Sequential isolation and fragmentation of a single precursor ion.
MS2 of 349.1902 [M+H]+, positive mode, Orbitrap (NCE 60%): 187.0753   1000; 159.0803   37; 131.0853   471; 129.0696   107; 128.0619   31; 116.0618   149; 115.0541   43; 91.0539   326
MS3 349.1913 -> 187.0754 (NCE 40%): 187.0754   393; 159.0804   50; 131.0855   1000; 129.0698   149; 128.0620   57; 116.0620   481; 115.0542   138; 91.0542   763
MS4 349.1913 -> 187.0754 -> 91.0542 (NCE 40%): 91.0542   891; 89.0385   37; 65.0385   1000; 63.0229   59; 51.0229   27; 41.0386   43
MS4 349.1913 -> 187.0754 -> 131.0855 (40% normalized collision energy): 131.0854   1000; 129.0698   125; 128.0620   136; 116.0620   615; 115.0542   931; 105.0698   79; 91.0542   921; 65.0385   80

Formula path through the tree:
C22H25N2O2+ -(C10H14N2)-> C12H11O2+ -(C5H4O2)-> C7H7+
C22H25N2O2+ -(C10H14N2)-> C12H11O2+ -(C2O2)-> C10H11+
1. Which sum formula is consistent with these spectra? C22H24N2O2
2. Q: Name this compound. (3S,4R)-4-phenyl-1-(3,4,7-trimethyl-1-benzofuran-2-carbonyl)pyrrolidin-3-amine
3. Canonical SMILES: Cc1ccc(C)c2c(C)c(C(=O)N3CC(N)C(c4ccccc4)C3)oc12
